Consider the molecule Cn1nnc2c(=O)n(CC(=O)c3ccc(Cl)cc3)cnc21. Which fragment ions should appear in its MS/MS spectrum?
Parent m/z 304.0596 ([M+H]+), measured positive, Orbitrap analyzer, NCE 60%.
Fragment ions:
57.0444:4 81.0444:2 82.0397:2 117.0571:6 125.0151:100[C7H6Cl+] 138.9944:6[C7H4ClO+] 152.0261:5 153.0101:27[C8H6ClO+]
